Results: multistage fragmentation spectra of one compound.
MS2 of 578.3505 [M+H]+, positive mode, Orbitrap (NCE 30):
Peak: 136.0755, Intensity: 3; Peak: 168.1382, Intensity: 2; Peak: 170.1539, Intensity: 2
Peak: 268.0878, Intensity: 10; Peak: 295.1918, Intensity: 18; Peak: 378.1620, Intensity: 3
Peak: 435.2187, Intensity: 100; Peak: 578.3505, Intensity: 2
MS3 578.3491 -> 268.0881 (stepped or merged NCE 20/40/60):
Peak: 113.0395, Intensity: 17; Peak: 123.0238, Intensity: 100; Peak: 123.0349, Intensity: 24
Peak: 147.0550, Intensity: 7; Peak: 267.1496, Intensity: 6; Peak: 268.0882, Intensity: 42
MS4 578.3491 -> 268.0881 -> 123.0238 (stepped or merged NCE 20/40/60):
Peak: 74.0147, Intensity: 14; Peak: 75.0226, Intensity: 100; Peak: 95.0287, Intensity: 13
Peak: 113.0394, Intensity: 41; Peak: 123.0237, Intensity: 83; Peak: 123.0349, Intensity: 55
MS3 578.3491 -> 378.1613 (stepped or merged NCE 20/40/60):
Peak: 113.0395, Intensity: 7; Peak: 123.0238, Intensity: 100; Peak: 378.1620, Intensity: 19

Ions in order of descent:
C33H45FN5O3+ -(C18H34N2O2)-> C15H11FN3O+ -(C8H7N3)-> C7H4FO+
C33H45FN5O3+ -(C11H24N2O)-> C22H21FN3O2+
1. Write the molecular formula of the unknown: C33H44FN5O3
2. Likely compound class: Benzenoids > Benzene and substituted derivatives > Benzoic acids and derivatives
3. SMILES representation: Fc1ccc(C(=O)Nc2nc3ccc(CN4CCC(C(C)(C)O)CC4)cc3n2C2CCC(C(=O)NC(C)C)CC2)cc1
4. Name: Belizatinib
